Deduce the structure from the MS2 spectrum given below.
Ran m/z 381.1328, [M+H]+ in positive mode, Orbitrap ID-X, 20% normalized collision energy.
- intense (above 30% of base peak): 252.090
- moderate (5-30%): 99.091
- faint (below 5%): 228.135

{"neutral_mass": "380.1251", "precursor_ion": "C17H22ClN4O4+", "fragments": "252.090 C12H15ClN3O+; 99.091 C5H11N2+", "formula": "C17H21ClN4O4", "rdbe": "9", "groups": "ester; tertiary amine; urea; benzene ring; piperazine; aryl chloride", "smiles": "CCOC(=O)CNC(=O)N1CCN(Cc2nc3ccc(Cl)cc3o2)CC1", "name": "ETHYL 2-({4-[(6-CHLORO-1,3-BENZOXAZOL-2-YL)METHYL]PIPERAZINE-1-CARBONYL}AMINO)ACETATE"}
